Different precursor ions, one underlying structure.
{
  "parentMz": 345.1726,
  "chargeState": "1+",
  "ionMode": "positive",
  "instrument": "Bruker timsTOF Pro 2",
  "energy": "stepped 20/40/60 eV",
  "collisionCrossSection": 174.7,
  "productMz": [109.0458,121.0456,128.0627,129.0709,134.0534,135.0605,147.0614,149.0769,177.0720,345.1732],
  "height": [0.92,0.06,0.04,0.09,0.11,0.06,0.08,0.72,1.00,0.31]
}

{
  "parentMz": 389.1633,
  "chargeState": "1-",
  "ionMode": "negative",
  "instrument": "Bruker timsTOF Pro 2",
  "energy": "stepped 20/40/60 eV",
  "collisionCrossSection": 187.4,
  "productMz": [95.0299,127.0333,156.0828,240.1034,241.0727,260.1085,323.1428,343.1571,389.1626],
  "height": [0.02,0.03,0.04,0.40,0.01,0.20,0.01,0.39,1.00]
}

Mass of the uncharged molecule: 344.1653 from 345.1726 as [M+H]+; 344.1651 from 389.1633 as [M+HCOO]-.
Question: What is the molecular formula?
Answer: C18H21FN4O2
Question: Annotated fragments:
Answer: from the [M+HCOO]- precursor, 343.1571 C18H20FN4O2-, 240.1034 C15H14NO2-
Question: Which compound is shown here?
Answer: 1-{1-[(2-fluorophenyl)methyl]cyclopropanecarbonyl}-3-[(1H-1,2,3-triazol-1-yl)methyl]pyrrolidin-3-ol
Question: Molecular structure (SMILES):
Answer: O=C(N1CCC(O)(Cn2ccnn2)C1)C1(Cc2ccccc2F)CC1
